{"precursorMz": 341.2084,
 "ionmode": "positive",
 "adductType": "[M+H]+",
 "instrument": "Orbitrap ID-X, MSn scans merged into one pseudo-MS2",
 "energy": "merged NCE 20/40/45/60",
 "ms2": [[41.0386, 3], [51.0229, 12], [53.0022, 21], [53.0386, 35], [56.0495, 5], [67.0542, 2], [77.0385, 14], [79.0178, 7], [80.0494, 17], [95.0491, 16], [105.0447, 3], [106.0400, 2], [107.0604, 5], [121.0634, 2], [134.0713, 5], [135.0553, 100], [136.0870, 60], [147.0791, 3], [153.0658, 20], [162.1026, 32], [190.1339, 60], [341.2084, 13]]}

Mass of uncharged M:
340.2012
Assigned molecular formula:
C18H24N6O
Ring/double-bond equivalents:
10
Structural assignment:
c1c(CC)ncnc1N1CCC(NC(=O)c2cc3n(n2)CCC3)CC1
